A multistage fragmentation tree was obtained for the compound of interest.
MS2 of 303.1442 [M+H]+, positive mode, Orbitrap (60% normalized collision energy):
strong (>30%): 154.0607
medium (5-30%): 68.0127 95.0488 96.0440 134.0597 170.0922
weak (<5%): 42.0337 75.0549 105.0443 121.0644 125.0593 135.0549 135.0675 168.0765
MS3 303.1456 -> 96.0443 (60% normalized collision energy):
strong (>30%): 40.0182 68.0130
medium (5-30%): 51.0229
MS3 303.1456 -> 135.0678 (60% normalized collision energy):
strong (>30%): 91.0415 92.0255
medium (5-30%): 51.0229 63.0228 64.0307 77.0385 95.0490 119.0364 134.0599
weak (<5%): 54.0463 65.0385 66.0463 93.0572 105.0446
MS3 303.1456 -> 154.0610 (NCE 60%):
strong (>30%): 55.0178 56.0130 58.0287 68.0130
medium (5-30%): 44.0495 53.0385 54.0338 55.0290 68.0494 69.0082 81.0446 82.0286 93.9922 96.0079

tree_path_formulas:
C15H19N4O3+ -(C7H10N3O2)-> C8H9NO+
C15H19N4O3+ -(C9H11NO)-> C6H8N3O2+
Question: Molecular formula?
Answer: C15H18N4O3
Question: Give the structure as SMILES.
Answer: O=c1[nH]c(N(CC)N=Cc2ccc(OC)cc2)cc(=O)n1C
Question: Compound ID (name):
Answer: 4-methoxybenzaldehyde ethyl(1-methyl-2,6-dioxo-1,2,3,6-tetrahydropyrimidin-4-yl)hydrazone
